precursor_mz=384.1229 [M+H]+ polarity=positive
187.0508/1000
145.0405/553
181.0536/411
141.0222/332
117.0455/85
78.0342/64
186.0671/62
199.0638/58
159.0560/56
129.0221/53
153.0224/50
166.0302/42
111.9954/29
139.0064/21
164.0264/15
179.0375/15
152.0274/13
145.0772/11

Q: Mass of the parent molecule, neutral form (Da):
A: 383.1149
Q: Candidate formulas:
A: C19H18ClN5O2 (+1.9 ppm), C12H20F3N7S2 (-4.6 ppm), C12H14F5N7O2 (+7.1 ppm); 132 CHNOPSFCl formulas within 10 ppm
Q: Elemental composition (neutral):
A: C19H18ClN5O2
Q: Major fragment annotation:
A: 187.0508 C10H7N2O2+, 186.0671 C10H8N3O+, 181.0536 C9H10ClN2+, 159.0560 C9H7N2O+, 145.0405 C8H5N2O+, 141.0222 C6H6ClN2+, 117.0455 C7H5N2+, 78.0342 C5H4N+
Q: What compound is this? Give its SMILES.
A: Cc1onc(-c2ccccn2)c1C(=O)NC1CCN(c2ncccc2Cl)C1
Q: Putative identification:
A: N-[1-(3-chloropyridin-2-yl)pyrrolidin-3-yl]-5-methyl-3-(pyridin-2-yl)-1,2-oxazole-4-carboxamide
Q: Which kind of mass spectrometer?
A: Bruker timsTOF Pro 2
Q: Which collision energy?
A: 40 eV
Q: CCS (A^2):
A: 186.0
